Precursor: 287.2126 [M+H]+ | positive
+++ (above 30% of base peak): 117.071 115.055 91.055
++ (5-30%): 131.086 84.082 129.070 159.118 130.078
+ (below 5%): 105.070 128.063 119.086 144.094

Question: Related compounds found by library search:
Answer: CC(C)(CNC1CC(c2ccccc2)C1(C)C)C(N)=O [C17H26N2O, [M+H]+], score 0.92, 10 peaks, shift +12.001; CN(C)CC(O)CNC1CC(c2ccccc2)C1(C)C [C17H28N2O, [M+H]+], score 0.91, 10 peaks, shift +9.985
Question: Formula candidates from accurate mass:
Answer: C18H26N2O (+2.8 ppm), C8H24F2N8O (+4.2 ppm), C13H26F4N2 (+7.4 ppm); 8 CHNOPSFCl formulas within 10 ppm
Question: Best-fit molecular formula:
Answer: C18H26N2O
Question: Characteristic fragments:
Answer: 91.055 = benzyl/tropylium
Question: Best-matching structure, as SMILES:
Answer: CC(NC1CCCCNC1=O)c1ccc2c(c1)CCCC2
Question: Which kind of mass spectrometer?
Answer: Bruker timsTOF Pro 2
Question: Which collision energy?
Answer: 60 eV
Question: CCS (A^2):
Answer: 173.0
